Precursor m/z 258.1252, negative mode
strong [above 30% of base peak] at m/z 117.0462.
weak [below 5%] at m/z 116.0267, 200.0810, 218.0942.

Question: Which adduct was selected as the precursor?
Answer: [M-H]-
Question: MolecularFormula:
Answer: C14H17N3O2
Question: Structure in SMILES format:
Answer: CC1COCCCN1C(=O)c1n[nH]c2ccccc12
Question: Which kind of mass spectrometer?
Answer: Bruker timsTOF Pro 2
Question: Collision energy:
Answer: 40 eV
Question: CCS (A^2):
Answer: 161.8
